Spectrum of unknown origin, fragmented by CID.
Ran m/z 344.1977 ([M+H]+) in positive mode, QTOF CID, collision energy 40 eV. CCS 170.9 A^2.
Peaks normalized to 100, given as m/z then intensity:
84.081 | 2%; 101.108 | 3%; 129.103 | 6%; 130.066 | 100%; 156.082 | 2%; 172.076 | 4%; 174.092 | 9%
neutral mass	343.1896
precursor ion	C19H26N3O3+
fragments	174.092 C11H12NO+; 130.066 C9H8N+; 129.103 C6H13N2O+
formula	C19H25N3O3
rdbe	9
groups	amide; lactam; benzene ring; piperazine
smiles	CC(=O)N1CC(CCC(=O)N2CC(=O)NCC2(C)C)c2ccccc21
